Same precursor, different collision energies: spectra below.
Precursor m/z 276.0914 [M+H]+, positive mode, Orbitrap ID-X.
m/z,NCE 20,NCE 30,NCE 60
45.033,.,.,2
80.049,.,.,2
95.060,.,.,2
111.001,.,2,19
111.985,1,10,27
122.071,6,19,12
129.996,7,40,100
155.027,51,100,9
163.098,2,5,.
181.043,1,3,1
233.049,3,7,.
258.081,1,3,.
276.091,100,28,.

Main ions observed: 155.027 C6H7N2OS+, 122.071 C6H8N3+, 111.985 C4H2NOS+, 111.001 C4H3N2S+. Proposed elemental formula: C12H13N5OS. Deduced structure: O=C(c1cscn1)N1CCN(c2ncccn2)CC1.
